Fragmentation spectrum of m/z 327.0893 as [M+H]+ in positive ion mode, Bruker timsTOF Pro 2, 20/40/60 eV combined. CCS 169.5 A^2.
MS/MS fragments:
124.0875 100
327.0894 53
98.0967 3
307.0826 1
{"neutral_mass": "326.0813", "precursor_ion": "C14H14F3N4S+", "fragments": "124.0875 C6H10N3+", "formula": "C14H13F3N4S", "smiles": "CCc1nnc(CSc2ccc(C#N)c(C(F)(F)F)c2)n1C", "name": "4-{[(5-ethyl-4-methyl-4H-1,2,4-triazol-3-yl)methyl]sulfanyl}-2-(trifluoromethyl)benzonitrile"}
